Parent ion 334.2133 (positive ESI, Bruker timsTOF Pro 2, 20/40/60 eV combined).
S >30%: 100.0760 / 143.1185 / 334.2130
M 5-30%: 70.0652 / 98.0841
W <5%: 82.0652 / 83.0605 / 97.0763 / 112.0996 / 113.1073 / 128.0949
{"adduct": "[M+H]+", "neutral_mass": "333.2052", "formula": "C18H27N3O3", "fragments": "143.1185 C7H15N2O+, 100.0760 C5H10NO+, 98.0841 C5H10N2+", "smiles": "COc1ccc2c(c1)CCCN2C(=O)CN1CCN(CCO)CC1"}
